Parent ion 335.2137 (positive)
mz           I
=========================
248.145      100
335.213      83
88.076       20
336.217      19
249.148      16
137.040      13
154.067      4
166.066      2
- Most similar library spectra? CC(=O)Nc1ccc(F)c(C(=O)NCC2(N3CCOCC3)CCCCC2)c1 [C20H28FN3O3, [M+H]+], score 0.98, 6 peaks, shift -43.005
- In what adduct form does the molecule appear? [M+H]+
- Suggest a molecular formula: C19H27FN2O2
- Top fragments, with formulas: 248.145 C15H19FNO+, 154.067 C8H9FNO+, 137.040 C8H6FO+, 88.076 C4H10NO+
- Predicted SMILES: Cc1ccc(C(=O)NCC2(N3CCOCC3)CCCCC2)cc1F
- Instrument: Bruker timsTOF Pro 2
- Collision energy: 20 eV
- CCS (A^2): 180.8
